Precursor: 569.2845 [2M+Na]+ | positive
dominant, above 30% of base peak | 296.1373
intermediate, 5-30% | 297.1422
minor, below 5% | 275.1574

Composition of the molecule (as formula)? C15H19N3O2. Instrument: Bruker timsTOF Pro 2. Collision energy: 20 eV. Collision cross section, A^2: 228.7.
